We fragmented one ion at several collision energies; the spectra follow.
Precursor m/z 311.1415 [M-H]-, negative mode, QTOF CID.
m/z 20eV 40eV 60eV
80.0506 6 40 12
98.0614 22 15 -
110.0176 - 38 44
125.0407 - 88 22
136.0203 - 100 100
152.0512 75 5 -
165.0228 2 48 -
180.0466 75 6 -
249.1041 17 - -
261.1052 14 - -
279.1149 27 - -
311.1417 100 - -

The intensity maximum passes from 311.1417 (C15H20FN2O4-) at low energy to 136.0203 (C7H3FNO-) at high energy.
What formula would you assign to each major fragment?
279.1149 C14H16FN2O3-, 261.1052 C14H14FN2O2-, 249.1041 C13H14FN2O2-, 180.0466 C9H7FNO2-, 165.0228 C8H4FNO2-, 152.0512 C8H7FNO-, 136.0203 C7H3FNO-, 125.0407 C7H6FO-
State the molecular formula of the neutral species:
C15H21FN2O4
Exam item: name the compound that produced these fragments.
(2S,4R)-N-[(3-fluoro-4-methoxyphenyl)methyl]-2-(hydroxymethyl)-4-methoxypyrrolidine-1-carboxamide
Translate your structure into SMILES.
COc1ccc(CNC(=O)N2CC(OC)CC2CO)cc1F
